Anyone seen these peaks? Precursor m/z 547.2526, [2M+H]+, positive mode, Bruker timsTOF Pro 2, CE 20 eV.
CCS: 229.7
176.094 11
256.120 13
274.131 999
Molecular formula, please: C13H15N5O2. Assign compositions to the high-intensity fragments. 274.131 C13H16N5O2+. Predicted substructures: amide, alcohol, benzene ring. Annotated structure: n1nnc(Cc2ccc(NC(=O)C3(O)CCC3)cc2)[nH]1.
